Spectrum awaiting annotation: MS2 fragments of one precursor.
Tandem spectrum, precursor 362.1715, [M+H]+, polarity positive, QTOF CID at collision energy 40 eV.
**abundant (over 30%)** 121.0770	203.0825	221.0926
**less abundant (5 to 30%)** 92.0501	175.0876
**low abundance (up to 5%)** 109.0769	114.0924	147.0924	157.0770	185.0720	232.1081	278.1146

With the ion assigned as [M+H]+, the free molecule has mass 362.1715 - 1.0073 = 361.1642.
The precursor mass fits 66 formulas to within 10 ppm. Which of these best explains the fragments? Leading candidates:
C18H23N3O5 +1.3 ppm, 100%
C16H28NO6P -3.3 ppm, 99%
C17H28ClNO5 -3.8 ppm, 99%
C16H20FN7O2 -5.6 ppm, 99%
C18H26ClF2NO2 +6.1 ppm, 99%
Formula C18H23N3O5 matches the most product ion signal (+1.3 ppm, 9 rings plus double bonds).
So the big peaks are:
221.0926 C11H13N2O3+, loss of C7H11NO2
203.0825 C11H11N2O2+, loss of C7H13NO3
185.0720 C11H9N2O+, loss of C7H15NO4
175.0876 C10H11N2O+, loss of C8H13NO4
147.0924 C9H11N2+, loss of C9H13NO5
121.0770 C7H9N2+, loss of C11H15NO5
92.0501 C6H6N+, loss of C12H18N2O5
This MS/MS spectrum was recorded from C1C(C(=O)N(CC(=O)O)C2CCOCC2)CC(=O)N1Cc1ccccn1, which has the formula C18H23N3O5.
